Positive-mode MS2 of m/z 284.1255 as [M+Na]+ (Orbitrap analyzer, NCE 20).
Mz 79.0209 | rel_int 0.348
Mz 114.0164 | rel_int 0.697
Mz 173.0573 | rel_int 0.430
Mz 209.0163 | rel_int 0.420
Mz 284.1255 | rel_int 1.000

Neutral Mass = 261.1365
Formula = C15H19NO3
Rdbe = 7
Smiles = Cc1cccc(C(=O)N2CCCCC2C(=O)O)c1C
Name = 1-(2,3-DIMETHYLBENZOYL)PIPERIDINE-2-CARBOXYLIC ACID
